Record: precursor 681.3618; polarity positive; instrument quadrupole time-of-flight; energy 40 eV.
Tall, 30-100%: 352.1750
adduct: [2M+Na]+
formula: C17H23N5O2
precursor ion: C34H46N10NaO4+
fragments: 352.1750 C17H23N5NaO2+
